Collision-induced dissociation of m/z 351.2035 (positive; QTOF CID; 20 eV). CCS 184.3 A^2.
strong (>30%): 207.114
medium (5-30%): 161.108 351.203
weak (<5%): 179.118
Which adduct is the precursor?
[M+H]+
State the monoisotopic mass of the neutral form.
350.1954
Candidate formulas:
C17H26N4O4 (+2.3 ppm), C15H31N2O5P (-2.4 ppm), C16H31ClN2O4 (-2.9 ppm), C12H24F2N8O2 (-8.0 ppm); 33 CHNOPSFCl formulas within 10 ppm
Which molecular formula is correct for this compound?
C17H26N4O4
Please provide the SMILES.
CCn1cc(C(=O)N2CCOC(C(=O)NC)C2)c(C2CCOCC2)n1
